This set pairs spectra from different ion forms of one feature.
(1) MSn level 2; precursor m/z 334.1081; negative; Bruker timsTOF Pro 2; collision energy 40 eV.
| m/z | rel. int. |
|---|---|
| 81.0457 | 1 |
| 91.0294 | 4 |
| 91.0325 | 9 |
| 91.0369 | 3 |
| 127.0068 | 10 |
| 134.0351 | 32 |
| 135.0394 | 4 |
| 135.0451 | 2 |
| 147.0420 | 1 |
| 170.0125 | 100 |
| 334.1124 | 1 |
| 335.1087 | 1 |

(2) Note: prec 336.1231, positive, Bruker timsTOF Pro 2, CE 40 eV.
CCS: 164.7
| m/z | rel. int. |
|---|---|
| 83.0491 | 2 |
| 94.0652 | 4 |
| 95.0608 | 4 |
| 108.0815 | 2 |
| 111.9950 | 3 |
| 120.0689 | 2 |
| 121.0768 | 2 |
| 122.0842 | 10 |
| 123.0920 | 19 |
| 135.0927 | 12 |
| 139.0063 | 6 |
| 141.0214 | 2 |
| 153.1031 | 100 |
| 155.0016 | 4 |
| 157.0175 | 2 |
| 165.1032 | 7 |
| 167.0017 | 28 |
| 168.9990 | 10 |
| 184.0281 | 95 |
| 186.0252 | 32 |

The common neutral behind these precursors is 335.1154 from 334.1081 as [M-H]-; 335.1158 from 336.1231 as [M+H]+.
{"formula": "C15H18ClN5O2", "fragments": "from the [M+H]+ precursor, 184.0281 C7H7ClN3O+, 167.0017 C7H4ClN2O+, 153.1031 C8H13N2O+, 123.0920 C7H11N2+, 122.0842 C7H10N2+", "smiles": "Cn1nccc1C1OCCC1CNc1ncc(C(N)=O)cc1Cl", "name": "5-chloro-6-({[(2R,3S)-2-(1-methyl-1H-pyrazol-5-yl)oxolan-3-yl]methyl}amino)pyridine-3-carboxamide"}
